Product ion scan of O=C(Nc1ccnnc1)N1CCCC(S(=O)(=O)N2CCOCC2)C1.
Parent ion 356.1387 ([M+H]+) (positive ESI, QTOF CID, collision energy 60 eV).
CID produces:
70.029: 4, 82.065: 6, 84.081: 32, 88.076: 4, 98.060: 8,
100.076: 9, 112.076: 3, 114.055: 6, 122.035: 100, 126.092: 10,
134.027: 3, 197.129: 6
Ion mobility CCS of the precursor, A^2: 181.3
